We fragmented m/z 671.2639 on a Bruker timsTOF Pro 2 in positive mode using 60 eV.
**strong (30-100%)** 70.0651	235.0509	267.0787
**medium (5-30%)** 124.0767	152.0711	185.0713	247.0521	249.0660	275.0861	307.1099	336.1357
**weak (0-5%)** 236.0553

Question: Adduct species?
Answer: [2M+H]+
Question: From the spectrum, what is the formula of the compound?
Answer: C16H18FN3O4
Question: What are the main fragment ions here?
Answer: 336.1357 C16H19FN3O4+, 235.0509 C11H8FN2O3+, 185.0713 C11H9N2O+, 152.0711 C8H10NO2+, 70.0651 C4H8N+
Question: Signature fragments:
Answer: 70.0651 = pyrrolinium (proline/pyrrolidine immonium)
Question: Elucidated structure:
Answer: COC(=O)Nc1cc(NC(=O)C2CC(=O)N(C3CC3)C2)ccc1F
